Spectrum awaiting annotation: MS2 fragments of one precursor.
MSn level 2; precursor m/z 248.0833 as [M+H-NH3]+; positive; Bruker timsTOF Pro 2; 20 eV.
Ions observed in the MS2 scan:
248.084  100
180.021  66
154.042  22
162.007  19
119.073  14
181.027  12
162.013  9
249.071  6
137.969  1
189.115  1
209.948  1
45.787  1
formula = C14H17ClN2O
smiles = NC1CCCC1C(=O)N1CCc2c(Cl)cccc21
